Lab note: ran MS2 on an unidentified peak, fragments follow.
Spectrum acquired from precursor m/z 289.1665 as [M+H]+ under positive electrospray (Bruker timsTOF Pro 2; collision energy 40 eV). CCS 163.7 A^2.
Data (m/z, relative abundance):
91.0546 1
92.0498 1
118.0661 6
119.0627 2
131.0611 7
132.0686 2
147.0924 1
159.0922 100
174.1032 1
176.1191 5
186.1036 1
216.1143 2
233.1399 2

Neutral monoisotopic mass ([M+H]+): 289.1665 - 1.0073 = 288.1592 Da
With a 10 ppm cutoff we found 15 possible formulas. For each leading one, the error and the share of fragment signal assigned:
C8H20N10S -0.3 ppm, 11%
C15H20N4O2 +2.1 ppm, 100%
C13H25N2O3P -3.7 ppm, 10%
C8H17FN10O +7.4 ppm, 95%
C15H20N4O2 explains the most fragment signal, so it is taken as the formula (+2.1 ppm, 8 rings plus double bonds).
Sub-formulas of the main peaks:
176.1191 C10H14N3+, loss of C5H7NO2
159.0922 C10H11N2+, loss of C5H10N2O2
131.0611 C8H7N2+, loss of C7H14N2O2
For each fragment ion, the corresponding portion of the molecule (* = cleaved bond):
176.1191 *NCc1nc2ccccc2n1CC
159.0922 *Cc1nc2ccccc2n1CC
Spectrum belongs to N-({[(1-ethyl-1H-1,3-benzodiazol-2-yl)methyl]carbamoyl}methyl)propanamide (C15H20N4O2); structure given as n1(CC)c(CNC(=O)CNC(=O)CC)nc2ccccc21.
